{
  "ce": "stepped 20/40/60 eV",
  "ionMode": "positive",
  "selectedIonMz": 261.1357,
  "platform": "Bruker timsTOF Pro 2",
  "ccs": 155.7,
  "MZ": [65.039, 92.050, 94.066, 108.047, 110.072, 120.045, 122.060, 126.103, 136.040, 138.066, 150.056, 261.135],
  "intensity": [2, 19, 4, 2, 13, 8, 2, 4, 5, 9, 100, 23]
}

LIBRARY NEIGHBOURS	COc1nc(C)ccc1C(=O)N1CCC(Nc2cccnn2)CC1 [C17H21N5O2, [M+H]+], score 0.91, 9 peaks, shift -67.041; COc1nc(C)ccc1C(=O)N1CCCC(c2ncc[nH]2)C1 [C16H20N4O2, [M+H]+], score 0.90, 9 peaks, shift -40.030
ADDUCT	[M+H]+
FORMULA	C13H16N4O2
PRECURSOR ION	C13H17N4O2+
FRAGMENTS	150.056 C8H8NO2+, 110.072 C5H8N3+, 92.050 C6H6N+
GROUPS	amide, methoxy, pyridine, pyrazole
SMILES	COc1nc(C)ccc1C(=O)N(C)c1ccn(C)n1
